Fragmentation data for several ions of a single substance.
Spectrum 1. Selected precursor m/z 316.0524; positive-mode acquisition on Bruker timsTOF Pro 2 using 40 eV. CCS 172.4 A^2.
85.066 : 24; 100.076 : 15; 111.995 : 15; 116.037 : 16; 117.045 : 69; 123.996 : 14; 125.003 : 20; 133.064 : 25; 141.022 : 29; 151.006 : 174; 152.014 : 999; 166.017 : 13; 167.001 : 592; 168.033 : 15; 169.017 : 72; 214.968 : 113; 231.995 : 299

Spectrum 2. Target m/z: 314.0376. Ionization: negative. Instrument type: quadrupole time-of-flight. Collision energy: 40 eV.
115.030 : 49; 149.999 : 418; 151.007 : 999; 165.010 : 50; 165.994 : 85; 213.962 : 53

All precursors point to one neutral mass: 315.0451 from 316.0524 as [M+H]+, 315.0449 from 314.0376 as [M-H]-.
1. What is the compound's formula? C12H14ClN3O3S
2. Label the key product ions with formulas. from the [M+H]+ precursor, 231.995 C7H7ClN3O2S+, 214.968 C7H4ClN2O2S+, 151.006 C7H4ClN2+, 117.045 C7H5N2+
3. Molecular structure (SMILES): C=CC(COC)NS(=O)(=O)c1c[nH]c2ncc(Cl)cc12
